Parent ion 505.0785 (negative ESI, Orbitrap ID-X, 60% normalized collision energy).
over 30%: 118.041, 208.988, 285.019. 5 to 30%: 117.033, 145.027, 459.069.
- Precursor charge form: [M+HCOO]-
- Possible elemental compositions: C11H26Cl2N4O9S (+1.2 ppm), C28H19Cl2FO (+1.3 ppm), C21H15F3N4O3S (-3.0 ppm), C19H9F5N8O (-3.6 ppm); 207 CHNOPSFCl formulas within 5 ppm
- Formula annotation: C21H15F3N4O3S
- Fragmentation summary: 118.041 C6H4N3-, 117.033 C6H3N3-
- What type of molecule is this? Benzene and substituted derivatives / Trifluoromethylbenzenes
- Which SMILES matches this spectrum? c1ccc(C(F)(F)F)cc1S(=O)(=O)c1ccc(CNC(=O)c2cnc3[nH]ncc3c2)cc1
